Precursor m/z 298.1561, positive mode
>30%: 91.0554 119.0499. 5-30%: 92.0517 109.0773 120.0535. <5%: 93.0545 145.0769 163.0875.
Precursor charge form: [M+H]+
Candidate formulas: C16H24ClNO2 (-2.5 ppm), C17H19N3O2 (+3.7 ppm), C12H20ClN7 (+6.6 ppm); 22 CHNOPSFCl formulas within 10 ppm
Assigned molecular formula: C17H19N3O2
Top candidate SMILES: Cc1ccccc1C(=O)NCCC(=O)NCc1ccccn1
Instrument: Bruker timsTOF Pro 2
CE: 40 eV
